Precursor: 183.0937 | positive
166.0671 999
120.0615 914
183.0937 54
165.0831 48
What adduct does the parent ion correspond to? [M+H]+
Formula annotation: C6H12F2N2O2
Main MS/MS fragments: 166.0671 C6H10F2NO2+; 165.0831 C6H11F2N2O+; 120.0615 C5H8F2N+
Identify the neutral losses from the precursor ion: H3N (ammonia) to 166.0671, H2O (water) to 165.0831
What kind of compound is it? Organic acids and derivatives > Carboxylic acids and derivatives > Amino acids, peptides, and analogues
Give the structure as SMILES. NCCCC(N)(C(=O)O)C(F)F
What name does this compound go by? Eflornithine
Which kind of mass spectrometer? Orbitrap ID-X
Which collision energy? 20% (normalized)
